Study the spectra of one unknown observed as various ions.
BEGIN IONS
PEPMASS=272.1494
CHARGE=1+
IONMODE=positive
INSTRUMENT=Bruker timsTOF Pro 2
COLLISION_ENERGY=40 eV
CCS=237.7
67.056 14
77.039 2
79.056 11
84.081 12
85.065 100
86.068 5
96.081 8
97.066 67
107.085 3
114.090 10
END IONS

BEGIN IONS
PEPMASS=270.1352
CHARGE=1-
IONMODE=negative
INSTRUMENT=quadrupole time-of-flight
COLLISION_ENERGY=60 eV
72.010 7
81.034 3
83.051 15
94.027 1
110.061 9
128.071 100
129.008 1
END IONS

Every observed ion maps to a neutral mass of 271.1421 from 272.1494 as [M+H]+, 271.1425 from 270.1352 as [M-H]-.
Suggest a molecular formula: C13H21NO5
Fragment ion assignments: from the [M-H]- precursor, 128.071 C6H10NO2-; 110.061 C6H8NO-; 83.051 C5H7O-; 72.010 C2H2NO2-
Proposed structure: O=C(NCC1(C(=O)O)CCOCC1)C1CCCCO1
What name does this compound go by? 4-{[(oxan-2-yl)formamido]methyl}oxane-4-carboxylic acid
